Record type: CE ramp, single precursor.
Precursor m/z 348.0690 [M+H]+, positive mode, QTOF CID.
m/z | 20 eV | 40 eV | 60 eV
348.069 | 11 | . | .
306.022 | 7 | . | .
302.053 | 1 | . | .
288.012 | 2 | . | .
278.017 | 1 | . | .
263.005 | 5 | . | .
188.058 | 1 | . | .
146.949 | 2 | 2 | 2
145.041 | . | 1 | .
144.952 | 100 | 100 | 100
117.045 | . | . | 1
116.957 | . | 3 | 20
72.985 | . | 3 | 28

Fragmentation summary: 144.952 C5H2ClOS+; 116.957 C4H2ClS+
Best-fit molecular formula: C15H14ClN5OS
What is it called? 5-chloro-N-{2-[1-(propan-2-yl)-1H-1,2,3,4-tetrazol-5-yl]phenyl}thiophene-2-carboxamide
Which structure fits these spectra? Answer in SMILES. CC(C)n1nnnc1-c1ccccc1NC(=O)c1ccc(Cl)s1
